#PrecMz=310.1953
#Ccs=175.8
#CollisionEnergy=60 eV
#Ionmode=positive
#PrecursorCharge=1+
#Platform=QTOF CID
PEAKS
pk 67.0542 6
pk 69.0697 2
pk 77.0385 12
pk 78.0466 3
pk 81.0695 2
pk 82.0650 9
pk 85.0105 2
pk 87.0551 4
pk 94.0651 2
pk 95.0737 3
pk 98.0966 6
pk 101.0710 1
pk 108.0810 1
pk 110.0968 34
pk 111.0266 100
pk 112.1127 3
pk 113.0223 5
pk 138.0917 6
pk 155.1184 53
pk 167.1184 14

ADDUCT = [M+H]+
NEUTRAL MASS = 309.1875
PRECURSOR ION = C16H28N3OS+
FRAGMENTS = 167.1184 C9H15N2O+, 155.1184 C8H15N2O+, 111.0266 C6H7S+, 110.0968 C7H12N+, 77.0385 C6H5+
FORMULA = C16H27N3OS
RDBE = 5
GROUPS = amide, tertiary amine, piperidine, thiophene
NAME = 2-{4-[(dimethylamino)methyl]piperidin-1-yl}-N-[(3-methylthiophen-2-yl)methyl]acetamide
SMILES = Cc1ccsc1CNC(=O)CN1CCC(CN(C)C)CC1
